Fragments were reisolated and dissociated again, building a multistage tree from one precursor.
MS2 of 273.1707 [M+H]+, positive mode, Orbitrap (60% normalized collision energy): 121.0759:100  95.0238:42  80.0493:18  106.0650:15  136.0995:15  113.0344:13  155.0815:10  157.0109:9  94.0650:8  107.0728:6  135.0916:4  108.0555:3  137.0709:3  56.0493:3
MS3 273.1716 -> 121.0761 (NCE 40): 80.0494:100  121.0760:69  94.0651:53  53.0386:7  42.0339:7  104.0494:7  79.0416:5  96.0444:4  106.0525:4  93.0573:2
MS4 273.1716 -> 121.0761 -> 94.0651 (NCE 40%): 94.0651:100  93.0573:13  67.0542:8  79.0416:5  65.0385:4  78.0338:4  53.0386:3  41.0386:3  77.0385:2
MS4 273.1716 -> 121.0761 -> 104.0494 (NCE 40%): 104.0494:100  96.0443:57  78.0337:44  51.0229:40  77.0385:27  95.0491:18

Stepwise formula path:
C15H21N4O+ -(C8H12N2O)-> C7H9N2+ -(CHN)-> C6H8N+
C15H21N4O+ -(C8H12N2O)-> C7H9N2+ -(H3N)-> C7H6N+
FORMULA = C15H20N4O
SMILES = CC(c1ccncc1)N(C)C(=O)c1ccn(C(C)C)n1
